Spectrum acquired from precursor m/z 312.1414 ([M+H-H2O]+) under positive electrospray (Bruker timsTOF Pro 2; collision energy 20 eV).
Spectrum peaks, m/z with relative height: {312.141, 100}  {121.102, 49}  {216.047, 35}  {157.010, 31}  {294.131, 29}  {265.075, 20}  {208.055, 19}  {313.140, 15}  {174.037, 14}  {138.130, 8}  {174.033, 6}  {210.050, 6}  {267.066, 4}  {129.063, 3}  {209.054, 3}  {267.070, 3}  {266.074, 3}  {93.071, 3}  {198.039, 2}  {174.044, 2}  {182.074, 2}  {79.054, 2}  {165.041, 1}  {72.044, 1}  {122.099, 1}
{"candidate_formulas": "C16H21F2NO4 (+2.5 ppm), C13H29Cl2N3S (-3.8 ppm), C16H24FNO3S (-4.3 ppm), C11H22ClF2N5O2 (+5.1 ppm), C16H22ClF2N3 (-7.1 ppm); 45 CHNOPSFCl formulas within 10 ppm", "formula": "C16H21F2NO4", "fragments": "294.131 C16H18F2NO2+; 267.070 C13H11F2NO3+; 216.047 C9H8F2NO3+; 174.037 C7H6F2NO2+; 157.010 C7H3F2O2+; 138.130 C9H16N+; 121.102 C9H13+", "groups": "amide, phenol, alcohol, benzene ring, aryl fluoride", "smiles": "O=C(NC(CO)C(O)C1CCCCC1)c1ccc(O)c(F)c1F"}
